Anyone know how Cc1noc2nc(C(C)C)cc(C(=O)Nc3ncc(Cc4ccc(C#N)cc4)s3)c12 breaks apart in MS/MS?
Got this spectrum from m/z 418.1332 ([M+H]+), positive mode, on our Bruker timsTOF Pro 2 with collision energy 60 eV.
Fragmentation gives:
116.0501 1.00 <C8H6N+> | 172.0223 0.76 <C10H6NS+> | 140.0499 0.62 | 147.0562 0.47 | 345.0806 0.46 <C19H13N4OS+> | 153.0576 0.43 |
214.0604 0.40 | 402.1023 0.37 <C21H16N5O2S+> | 141.0577 0.36 | 160.0224 0.35 | 189.0677 0.32 | 78.0348 0.27 |
118.0613 0.26 | 175.0875 0.26 <C10H11N2O+> | 187.0586 0.25 | 161.0704 0.24 <C9H9N2O+>
Ion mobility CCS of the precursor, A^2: 213.5
